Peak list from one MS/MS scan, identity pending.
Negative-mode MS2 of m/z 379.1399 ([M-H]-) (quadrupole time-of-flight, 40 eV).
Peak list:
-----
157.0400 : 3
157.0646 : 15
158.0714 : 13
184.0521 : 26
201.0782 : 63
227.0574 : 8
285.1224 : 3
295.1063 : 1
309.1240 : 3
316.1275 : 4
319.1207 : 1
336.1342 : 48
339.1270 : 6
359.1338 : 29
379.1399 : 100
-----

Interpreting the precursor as [M-H]- gives M = 379.1399 + 1.0073, i.e. 380.1472 Da.
Candidates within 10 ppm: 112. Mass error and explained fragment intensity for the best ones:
C13H17FN10O3 +0.7 ppm, 97%
C16H24F3N2O3P -1.3 ppm, 99%
C19H23F2N2O2P +1.7 ppm, 94%
C18H22F2N4OS -2.8 ppm, 99%
C18H19F3N4O2 +3.1 ppm, 97%
NOTE: C18H19F3N4O2 and C16H24F3N2O3P tie on coverage -> reporting C18H19F3N4O2 (+3.1 ppm, RDBE 10)
Peak-by-peak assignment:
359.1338 C18H17F2N4O2-, loss of hydrogen fluoride (FH)
339.1270 C18H16FN4O2-, loss of F2H2
336.1342 C17H17F3N3O-, loss of isocyanic acid (CHNO)
227.0574 C11H7N4O2-, loss of C7H11F3
201.0782 C10H9N4O-, loss of C8H9F3O
184.0521 C10H6N3O-, loss of C8H12F3NO
158.0714 C9H8N3-, loss of C9H10F3NO2
157.0646 C11H9O-, loss of C7H9F3N4O
Which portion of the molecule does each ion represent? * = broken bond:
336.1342 *c1ccn(-c2ccc(NC(=O)C3CCC(C(F)(F)F)CC3)cc2)n1
227.0574 *C(=O)Nc1ccc(-n2ccc(C(N)=O)n2)cc1
201.0782 *Nc1ccc(-n2ccc(C(N)=O)n2)cc1
184.0521 *c1ccc(-n2ccc(C(N)=O)n2)cc1
What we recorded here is 1-{4-[4-(trifluoromethyl)cyclohexaneamido]phenyl}-1H-pyrazole-3-carboxamide, with formula C18H19F3N4O2 and SMILES NC(=O)c1ccn(-c2ccc(NC(=O)C3CCC(C(F)(F)F)CC3)cc2)n1.
